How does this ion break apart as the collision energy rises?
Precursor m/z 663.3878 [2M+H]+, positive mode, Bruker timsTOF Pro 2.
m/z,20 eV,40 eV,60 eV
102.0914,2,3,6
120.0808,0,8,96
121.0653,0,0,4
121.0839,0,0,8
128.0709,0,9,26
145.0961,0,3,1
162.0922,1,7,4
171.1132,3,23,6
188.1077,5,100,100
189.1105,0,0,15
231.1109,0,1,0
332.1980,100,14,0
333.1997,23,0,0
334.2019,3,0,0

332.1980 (C18H26N3O3+) dominates at low energy and 188.1077 (C12H14NO+) at high energy.
Q: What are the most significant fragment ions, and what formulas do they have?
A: 332.1980 C18H26N3O3+, 188.1077 C12H14NO+, 171.1132 C8H15N2O2+, 128.0709 C6H10NO2+, 120.0808 C8H10N+
Q: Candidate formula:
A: C18H25N3O3
Q: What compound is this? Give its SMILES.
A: O=C(NC(C)c1ccc(NC(=O)C2CC2)cc1)N1CCOCC1C
